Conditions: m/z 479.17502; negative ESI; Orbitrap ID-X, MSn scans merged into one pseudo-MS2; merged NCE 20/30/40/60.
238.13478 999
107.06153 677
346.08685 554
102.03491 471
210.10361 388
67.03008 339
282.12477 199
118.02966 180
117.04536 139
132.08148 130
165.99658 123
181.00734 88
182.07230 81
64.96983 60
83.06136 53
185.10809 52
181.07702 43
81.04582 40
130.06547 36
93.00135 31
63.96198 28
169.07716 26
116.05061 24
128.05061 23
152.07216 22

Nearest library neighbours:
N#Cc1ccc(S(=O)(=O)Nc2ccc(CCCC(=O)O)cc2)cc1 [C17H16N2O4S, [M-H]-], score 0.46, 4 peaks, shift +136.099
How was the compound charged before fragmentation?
[M-H]-
If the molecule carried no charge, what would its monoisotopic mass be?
480.1831
Candidate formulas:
C26H21FN8O (+0.1 ppm), C19H31Cl2FN6O3 (+0.9 ppm), C22H34F2O5S2 (+1.5 ppm), C25H28N4O4S (-1.7 ppm); 150 CHNOPSFCl formulas within 5 ppm
Give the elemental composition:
C25H28N4O4S
Canonical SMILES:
CC(NC(=O)C1CCN(S(=O)(=O)c2ccc(C#N)cc2)CC1)C(=O)N1CCCc2ccccc21
Which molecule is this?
1-(4-CYANOBENZENESULFONYL)-N-[1-OXO-1-(1,2,3,4-TETRAHYDROQUINOLIN-1-YL)PROPAN-2-YL]PIPERIDINE-4-CARBOXAMIDE
